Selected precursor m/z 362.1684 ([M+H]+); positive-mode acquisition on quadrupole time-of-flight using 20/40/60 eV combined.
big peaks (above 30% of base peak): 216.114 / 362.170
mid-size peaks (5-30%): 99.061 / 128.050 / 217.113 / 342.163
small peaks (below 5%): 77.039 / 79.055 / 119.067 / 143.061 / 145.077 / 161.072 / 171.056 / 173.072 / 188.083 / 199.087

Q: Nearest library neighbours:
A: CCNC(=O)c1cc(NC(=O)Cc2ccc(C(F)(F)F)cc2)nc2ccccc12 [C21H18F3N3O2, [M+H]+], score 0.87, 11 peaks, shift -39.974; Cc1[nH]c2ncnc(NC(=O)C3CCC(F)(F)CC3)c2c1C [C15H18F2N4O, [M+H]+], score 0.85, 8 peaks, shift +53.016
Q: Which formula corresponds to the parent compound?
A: C19H21F2N3O2
Q: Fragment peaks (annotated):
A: 342.163 C19H21FN3O2+; 199.087 C12H11N2O+; 128.050 C6H7FNO+; 99.061 C6H8F+; 79.055 C6H7+
Q: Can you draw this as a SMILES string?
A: CCNC(=O)c1cc(NC(=O)C2CCC(F)(F)CC2)nc2ccccc12
